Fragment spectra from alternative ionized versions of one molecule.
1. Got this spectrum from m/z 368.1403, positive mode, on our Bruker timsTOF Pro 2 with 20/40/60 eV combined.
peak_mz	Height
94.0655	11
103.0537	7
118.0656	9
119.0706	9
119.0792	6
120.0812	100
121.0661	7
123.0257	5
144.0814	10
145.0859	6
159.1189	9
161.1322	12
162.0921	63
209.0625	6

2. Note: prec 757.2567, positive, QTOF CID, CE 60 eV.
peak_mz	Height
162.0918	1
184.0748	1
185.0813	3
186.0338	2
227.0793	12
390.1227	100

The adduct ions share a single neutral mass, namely 367.1330 from 368.1403 as [M+H]+; 367.1337 from 757.2567 as [2M+Na]+.
Which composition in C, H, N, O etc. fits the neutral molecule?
C20H18FN3O3
Assign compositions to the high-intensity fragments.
from the [2M+Na]+ precursor, 390.1227 C20H18FN3NaO3+; 227.0793 C11H12N2NaO2+
Give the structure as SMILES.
c1c(C(=O)NC(C)c2cccc(NC(C)=O)c2)noc1-c1ccccc1F
